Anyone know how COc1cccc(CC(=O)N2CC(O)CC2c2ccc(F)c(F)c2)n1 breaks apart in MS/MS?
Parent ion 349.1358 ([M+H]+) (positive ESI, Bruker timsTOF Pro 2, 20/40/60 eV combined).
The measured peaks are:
ms2 = [(77.0394,9),(79.0424,5),(79.0552,6),(92.0502,5),(94.0660,6),(107.0373,6),(122.0607,100),(150.0555,20,"C8H8NO2+"),(182.0780,5,"C10H10F2N+"),(209.0927,14,"C10H13N2O3+"),(331.1258,18,"C18H17F2N2O2+"),(349.1366,46,"C18H19F2N2O3+")]
